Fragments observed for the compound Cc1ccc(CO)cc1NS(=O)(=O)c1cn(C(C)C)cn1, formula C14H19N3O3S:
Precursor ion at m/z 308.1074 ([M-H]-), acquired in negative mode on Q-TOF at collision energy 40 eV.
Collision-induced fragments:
mass/charge|rel_int|ion
109.077|100|C6H9N2-
173.039|58|C6H9N2O2S-
190.036|6|
